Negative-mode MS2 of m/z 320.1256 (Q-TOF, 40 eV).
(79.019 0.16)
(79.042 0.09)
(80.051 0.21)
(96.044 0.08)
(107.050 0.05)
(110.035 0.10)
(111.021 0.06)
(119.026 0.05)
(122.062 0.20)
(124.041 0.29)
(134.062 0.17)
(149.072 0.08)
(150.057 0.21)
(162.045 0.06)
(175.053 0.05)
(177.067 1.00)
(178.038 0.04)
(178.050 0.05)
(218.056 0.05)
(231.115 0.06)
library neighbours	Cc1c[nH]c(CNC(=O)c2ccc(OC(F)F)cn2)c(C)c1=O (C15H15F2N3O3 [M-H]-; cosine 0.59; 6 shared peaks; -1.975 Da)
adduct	[M-H]-
candidate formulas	C15H19N3O5 (+1.3 ppm), C8H22ClF2N7S (+4.6 ppm), C15H19F4NO2 (-7.2 ppm), C10H23Cl2F2N5 (+9.4 ppm); 40 CHNOPSFCl formulas within 10 ppm
formula	C15H19N3O5
precursor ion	C15H18N3O5-
smiles	CC(NC(=O)c1cc(C)c(C(=O)O)o1)c1nc(C(C)(C)C)no1
name	5-{[1-(3-tert-butyl-1,2,4-oxadiazol-5-yl)ethyl]carbamoyl}-3-methylfuran-2-carboxylic acid
